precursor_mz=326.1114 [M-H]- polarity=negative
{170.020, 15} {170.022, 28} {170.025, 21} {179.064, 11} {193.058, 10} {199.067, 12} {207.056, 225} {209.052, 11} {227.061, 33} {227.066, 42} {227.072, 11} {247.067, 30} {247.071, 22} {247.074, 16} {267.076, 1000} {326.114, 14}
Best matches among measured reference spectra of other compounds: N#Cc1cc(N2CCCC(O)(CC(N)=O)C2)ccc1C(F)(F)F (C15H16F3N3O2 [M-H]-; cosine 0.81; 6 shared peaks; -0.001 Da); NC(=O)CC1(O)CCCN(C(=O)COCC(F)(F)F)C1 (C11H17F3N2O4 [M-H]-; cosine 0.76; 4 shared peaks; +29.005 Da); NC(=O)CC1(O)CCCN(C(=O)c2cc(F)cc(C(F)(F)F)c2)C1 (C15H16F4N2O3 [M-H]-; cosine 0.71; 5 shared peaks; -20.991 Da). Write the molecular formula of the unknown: C15H16F3N3O2. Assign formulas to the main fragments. 267.076 C13H10F3N2O-, 227.061 C13H8FN2O-. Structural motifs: amide, alcohol, aniline nitrogen, nitrile, benzene ring, piperidine, trifluoromethyl. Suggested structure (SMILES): C(N)(=O)CC1(O)CCCN(c2ccc(C#N)cc2C(F)(F)F)C1. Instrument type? Bruker timsTOF Pro 2. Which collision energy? 20 eV. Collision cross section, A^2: 169.3.
